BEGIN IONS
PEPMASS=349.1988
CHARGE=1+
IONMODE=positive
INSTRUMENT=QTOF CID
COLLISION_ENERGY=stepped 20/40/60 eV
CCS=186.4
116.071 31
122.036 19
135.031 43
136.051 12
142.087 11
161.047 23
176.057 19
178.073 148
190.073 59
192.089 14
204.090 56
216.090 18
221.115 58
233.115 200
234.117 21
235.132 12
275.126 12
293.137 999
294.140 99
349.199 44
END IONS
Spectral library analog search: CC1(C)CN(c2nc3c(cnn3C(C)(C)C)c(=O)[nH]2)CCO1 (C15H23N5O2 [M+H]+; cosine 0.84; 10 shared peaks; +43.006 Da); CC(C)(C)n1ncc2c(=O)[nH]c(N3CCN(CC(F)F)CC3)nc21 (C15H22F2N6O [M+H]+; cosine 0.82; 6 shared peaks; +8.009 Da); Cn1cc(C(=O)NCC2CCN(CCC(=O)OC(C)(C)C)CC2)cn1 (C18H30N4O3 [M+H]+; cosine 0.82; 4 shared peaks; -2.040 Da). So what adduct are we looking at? [M+H]+. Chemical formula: C16H24N6O3. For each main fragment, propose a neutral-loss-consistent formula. 293.137 C12H17N6O3+; 233.115 C10H13N6O+; 221.115 C9H13N6O+; 190.073 C8H8N5O+; 178.073 C7H8N5O+. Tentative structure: COCC(=O)N1CCN(c2nc3c(cnn3C(C)(C)C)c(=O)[nH]2)CC1.
